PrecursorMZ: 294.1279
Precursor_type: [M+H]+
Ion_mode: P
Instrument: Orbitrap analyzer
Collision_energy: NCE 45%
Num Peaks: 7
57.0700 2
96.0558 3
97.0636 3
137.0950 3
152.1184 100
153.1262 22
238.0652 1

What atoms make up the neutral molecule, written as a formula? C14H19N3O2S. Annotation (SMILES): CC(C)(C)c1cc(NS(=O)(=O)c2ccccc2)n(C)n1.
